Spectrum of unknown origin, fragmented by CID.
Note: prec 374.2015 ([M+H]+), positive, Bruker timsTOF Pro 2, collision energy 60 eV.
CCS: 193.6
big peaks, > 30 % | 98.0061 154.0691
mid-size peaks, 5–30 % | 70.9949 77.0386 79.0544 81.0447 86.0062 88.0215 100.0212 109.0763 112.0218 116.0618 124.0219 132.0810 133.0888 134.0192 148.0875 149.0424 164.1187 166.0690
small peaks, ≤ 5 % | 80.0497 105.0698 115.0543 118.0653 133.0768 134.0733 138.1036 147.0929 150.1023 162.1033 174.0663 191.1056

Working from [M+H]+: M = 374.2015 - 1.0073 = 373.1942 Da.
Even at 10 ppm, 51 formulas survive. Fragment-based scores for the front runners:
C16H28FN5O2S -1.5 ppm, 99%
C19H27N5OS +1.6 ppm, 99%
C17H32N3O2PS -2.8 ppm, 99%
Parsimony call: C19H27N5OS (+1.6 ppm, RDBE 9) beats C16H28FN5O2S, which covers the fragments equally but needs more heteroatom kinds.
With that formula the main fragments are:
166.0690 C9H12NS+, loss of C10H16N4O
154.0691 C8H12NS+, loss of C11H16N4O
133.0888 C9H11N+, loss of C10H17N4OS
132.0810 C9H10N+, loss of C10H18N4OS
124.0219 C6H6NS+, loss of C13H22N4O
109.0763 C6H9N2+, loss of C13H19N3OS
100.0212 C4H6NS+, loss of C15H22N4O
98.0061 C4H4NS+, loss of C15H24N4O
81.0447 C4H5N2+, loss of C15H23N3OS
Substructures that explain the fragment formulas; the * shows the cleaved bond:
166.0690 *Cc1cnc(C2CCCC2)s1
154.0691 *c1cnc(C2CCCC2)s1
109.0763 *C(*)c1cnn(CC)c1
100.0212 *Cc1cnc(*)s1
Spectrum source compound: CCn1cc(C2NC(=O)CCC2NCc2cnc(C3CCCC3)s2)cn1, C19H27N5OS.
